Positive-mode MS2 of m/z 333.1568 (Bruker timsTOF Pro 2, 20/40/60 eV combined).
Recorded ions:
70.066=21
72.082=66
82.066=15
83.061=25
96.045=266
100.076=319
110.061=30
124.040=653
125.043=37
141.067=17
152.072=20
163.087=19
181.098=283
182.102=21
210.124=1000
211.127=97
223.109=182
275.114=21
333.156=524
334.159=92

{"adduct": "[M+H]+", "formula": "C16H20N4O4", "smiles": "Cc1cc(CC(=O)N2CC(C)OC(c3nc(C4CC4)no3)C2)no1"}
